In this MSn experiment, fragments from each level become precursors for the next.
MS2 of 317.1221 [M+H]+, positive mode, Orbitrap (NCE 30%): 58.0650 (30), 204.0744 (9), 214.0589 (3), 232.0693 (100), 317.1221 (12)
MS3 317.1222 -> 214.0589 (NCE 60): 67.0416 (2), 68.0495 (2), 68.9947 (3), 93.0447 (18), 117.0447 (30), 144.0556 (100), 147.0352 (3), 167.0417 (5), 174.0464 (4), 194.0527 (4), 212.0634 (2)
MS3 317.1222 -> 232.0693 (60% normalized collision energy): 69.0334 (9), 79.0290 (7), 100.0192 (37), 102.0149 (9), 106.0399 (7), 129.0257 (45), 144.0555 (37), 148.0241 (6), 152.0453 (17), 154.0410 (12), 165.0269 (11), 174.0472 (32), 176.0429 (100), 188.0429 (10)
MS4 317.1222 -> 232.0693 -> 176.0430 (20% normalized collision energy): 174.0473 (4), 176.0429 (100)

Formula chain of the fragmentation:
C13H16F3N4O2+ -(C4H9NO2)-> C9H7F3N3+
C13H16F3N4O2+ -(C4H7NO)-> C9H9F3N3O+ -(C3H4O)-> C6H5F3N3+
Molecular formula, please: C13H15F3N4O2. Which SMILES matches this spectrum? O=C(NC1CC1)C1CN(c2nccc(C(F)(F)F)n2)CCO1. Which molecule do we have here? N-cyclopropyl-4-[4-(trifluoromethyl)pyrimidin-2-yl]morpholine-2-carboxamide.
